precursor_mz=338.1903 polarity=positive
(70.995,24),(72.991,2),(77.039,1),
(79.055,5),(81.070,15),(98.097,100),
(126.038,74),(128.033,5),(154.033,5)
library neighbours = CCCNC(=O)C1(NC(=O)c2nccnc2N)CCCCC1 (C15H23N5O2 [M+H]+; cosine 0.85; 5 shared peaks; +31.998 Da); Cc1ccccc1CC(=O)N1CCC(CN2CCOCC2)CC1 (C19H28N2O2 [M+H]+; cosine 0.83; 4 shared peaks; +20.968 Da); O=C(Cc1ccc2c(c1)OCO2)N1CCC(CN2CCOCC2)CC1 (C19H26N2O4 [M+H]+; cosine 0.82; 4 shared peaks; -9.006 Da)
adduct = [M+H]+
formula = C17H27N3O2S
precursor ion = C17H28N3O2S+
fragments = 154.033 C7H8NOS+; 126.038 C6H8NS+; 98.097 C6H12N+; 81.070 C6H9+; 79.055 C6H7+
smiles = CCCNC(=O)C1(NC(=O)Cc2csc(CC)n2)CCCCC1
instrument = Bruker timsTOF Pro 2
collision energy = 60 eV
ccs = 182.0
